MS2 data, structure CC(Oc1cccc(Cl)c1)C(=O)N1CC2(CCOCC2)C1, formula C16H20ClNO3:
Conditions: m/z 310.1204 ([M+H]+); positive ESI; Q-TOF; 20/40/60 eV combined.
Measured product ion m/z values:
s >30%: 155.026 [C8H8ClO+] / 183.126 [C10H17NO2+] / 310.121 [C16H21ClNO3+]
m 5-30%: 81.070 [C6H9+] / 84.044 [C4H6NO+] / 85.052 [C4H7NO+] / 91.055 [C7H7+] / 93.070 [C7H9+] / 111.000 [C6H4Cl+] / 111.081 [C7H11O+] / 128.107 [C7H14NO+] / 154.123 [C9H16NO+] / 182.118 [C10H16NO2+]
w <5%: 77.039 [C6H5+] / 79.054 [C6H7+] / 110.097 [C7H12N+] / 120.057 / 127.032 [C7H8Cl+]
CCS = 175.5
